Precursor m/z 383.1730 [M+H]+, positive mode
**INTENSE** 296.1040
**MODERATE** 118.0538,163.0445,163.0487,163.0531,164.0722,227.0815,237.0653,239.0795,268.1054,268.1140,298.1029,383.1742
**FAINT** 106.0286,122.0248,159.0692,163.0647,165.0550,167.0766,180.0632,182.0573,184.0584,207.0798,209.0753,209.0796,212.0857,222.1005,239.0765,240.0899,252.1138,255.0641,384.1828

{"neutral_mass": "382.1641", "formula": "C20H22N4O4", "smiles": "CNC(=O)c1ccc(C(=O)Nc2ccc(C)c(C(=O)N3CCOCC3)c2)cn1", "instrument": "Bruker timsTOF Pro 2", "collision_energy": "20/40/60 eV combined", "ccs": "155.4"}
